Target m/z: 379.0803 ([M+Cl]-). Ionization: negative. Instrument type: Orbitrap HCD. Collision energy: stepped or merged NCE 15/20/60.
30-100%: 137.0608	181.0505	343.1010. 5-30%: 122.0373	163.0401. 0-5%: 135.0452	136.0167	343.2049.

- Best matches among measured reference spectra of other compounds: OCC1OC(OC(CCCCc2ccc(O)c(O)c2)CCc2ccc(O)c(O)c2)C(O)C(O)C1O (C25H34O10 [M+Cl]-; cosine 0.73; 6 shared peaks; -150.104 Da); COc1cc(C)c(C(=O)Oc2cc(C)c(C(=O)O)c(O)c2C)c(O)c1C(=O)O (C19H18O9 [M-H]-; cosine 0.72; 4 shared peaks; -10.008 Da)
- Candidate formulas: C9H19ClF2N8S (-0.3 ppm), C15H20O9 (+0.5 ppm), C11H17ClN8O3 (-0.9 ppm), C20H16N4S (+3.9 ppm), C12H17F5N4S (+4.3 ppm); 38 CHNOPSFCl formulas within 5 ppm
- Assigned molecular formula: C15H20O9
- State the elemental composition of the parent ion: C15H20ClO9-
- Annotate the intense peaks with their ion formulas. 181.0505 C9H9O4-; 163.0401 C9H7O3-; 137.0608 C8H9O2-; 122.0373 C7H6O2-
- Molecule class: Carbohydrates and carbohydrate conjugates
- Which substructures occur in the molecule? carboxylic acid, phenol, alcohol, glycoside, benzene ring
- Output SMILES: C1(O)C(CO)OC(Oc2c(O)cccc2CCC(=O)O)C(O)C1O
